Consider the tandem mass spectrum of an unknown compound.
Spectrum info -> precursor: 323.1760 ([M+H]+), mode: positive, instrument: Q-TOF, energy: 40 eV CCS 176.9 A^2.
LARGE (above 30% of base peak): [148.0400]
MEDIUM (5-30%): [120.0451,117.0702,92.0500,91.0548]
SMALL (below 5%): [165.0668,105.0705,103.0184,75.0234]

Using [M+H]+, the arithmetic 323.1760 - 1.0073 gives 322.1687 Da for M.
The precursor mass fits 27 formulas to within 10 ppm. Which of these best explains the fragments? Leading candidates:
C17H23FN2O3 -1.7 ppm, 100%
C20H22N2O2 +1.8 ppm, 100%
C17H26N2O2S -8.6 ppm, 100%
Tie-break: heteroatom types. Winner C20H22N2O2 (+1.8 ppm, RDBE 11); runner-up C17H23FN2O3 needs more element kinds.
Taking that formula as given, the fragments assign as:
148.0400 C8H6NO2+, loss of C12H17N
120.0451 C7H6NO+, loss of C13H17NO
117.0702 C9H9+, loss of C11H14N2O2
92.0500 C6H6N+, loss of C14H17NO2
91.0548 C7H7+, loss of C13H16N2O2
Which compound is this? 3-(3-methyl-3-phenylpiperidine-1-carbonyl)benzamide, C20H22N2O2, SMILES CC1(c2ccccc2)CCCN(C(=O)c2cccc(C(N)=O)c2)C1.
